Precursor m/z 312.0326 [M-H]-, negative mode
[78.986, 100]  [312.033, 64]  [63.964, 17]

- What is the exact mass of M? 313.0396
- Which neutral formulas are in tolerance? C11H11F4NO3S (+1.0 ppm), C8H16Cl2F3N3S (+1.5 ppm), C16H8FNO5 (+3.9 ppm), C8H13ClFN5O3S (-4.1 ppm), C8H12FN3O7S (+6.0 ppm); 67 CHNOPSFCl formulas within 10 ppm
- Predicted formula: C11H11F4NO3S
- Give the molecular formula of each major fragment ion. 78.986 CH3O2S-; 63.964 O2S-
- Output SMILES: CS(=O)(=O)Cc1ccc(NC(=O)CC(F)(F)F)cc1F
- Which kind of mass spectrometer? Bruker timsTOF Pro 2
- Energy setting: stepped 20/40/60 eV
- Collision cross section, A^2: 163.1
